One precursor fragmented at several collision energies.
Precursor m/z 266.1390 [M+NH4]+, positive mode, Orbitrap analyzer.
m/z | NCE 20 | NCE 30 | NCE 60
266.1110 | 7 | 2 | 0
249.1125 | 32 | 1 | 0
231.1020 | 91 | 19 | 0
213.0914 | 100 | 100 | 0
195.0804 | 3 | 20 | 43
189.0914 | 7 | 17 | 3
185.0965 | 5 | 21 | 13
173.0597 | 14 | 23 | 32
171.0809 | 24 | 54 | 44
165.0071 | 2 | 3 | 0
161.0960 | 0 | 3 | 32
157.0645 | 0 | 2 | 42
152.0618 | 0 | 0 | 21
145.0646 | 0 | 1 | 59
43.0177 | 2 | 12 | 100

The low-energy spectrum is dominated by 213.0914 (C14H13O2+), the high-energy spectrum by 43.0177 (C2H3O+).
Formula	C14H16O4
Class	Organoheterocyclic compounds > Benzopyrans > 2-benzopyrans
Smiles	CC(=O)CCCC1Cc2cccc(O)c2C(=O)O1
Name	3-(4-Oxopentyl)-8-hydroxy-3,4-dihydro-1H-2-benzopyran-1-one
Main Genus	Penicillium
